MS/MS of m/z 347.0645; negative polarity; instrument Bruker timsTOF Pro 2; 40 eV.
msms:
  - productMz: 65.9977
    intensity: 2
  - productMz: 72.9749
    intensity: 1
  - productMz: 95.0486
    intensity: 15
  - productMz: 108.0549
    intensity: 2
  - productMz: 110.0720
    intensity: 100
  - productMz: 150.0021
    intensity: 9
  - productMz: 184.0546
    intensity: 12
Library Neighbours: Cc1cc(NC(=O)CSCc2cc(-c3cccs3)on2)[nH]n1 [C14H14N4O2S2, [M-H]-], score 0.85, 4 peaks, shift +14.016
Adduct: [M-H]-
Formula: C15H16N4O2S2
Smiles: Cc1cc(NC(=O)CSCc2cc(-c3cccs3)on2)n(C)n1
